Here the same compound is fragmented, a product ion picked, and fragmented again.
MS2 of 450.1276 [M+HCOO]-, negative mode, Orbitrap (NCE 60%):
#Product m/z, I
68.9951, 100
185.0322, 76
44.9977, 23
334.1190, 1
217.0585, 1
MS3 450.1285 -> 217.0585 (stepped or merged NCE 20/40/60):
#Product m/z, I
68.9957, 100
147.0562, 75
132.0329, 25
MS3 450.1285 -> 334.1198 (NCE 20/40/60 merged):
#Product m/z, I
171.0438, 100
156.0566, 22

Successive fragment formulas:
C21H19F3N3O5- -(C2H3F3O2)-> C19H16N3O3-
Q: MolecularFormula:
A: C20H18F3N3O3
Q: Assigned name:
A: N-[(3,4-DIHYDRO-2H-1,5-BENZODIOXEPIN-7-YL)METHYL]-2-[2-(TRIFLUOROMETHYL)-1H-1,3-BENZODIAZOL-1-YL]ACETAMIDE
Q: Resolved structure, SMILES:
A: O=C(Cn1c(C(F)(F)F)nc2ccccc21)NCc1ccc2c(c1)OCCCO2
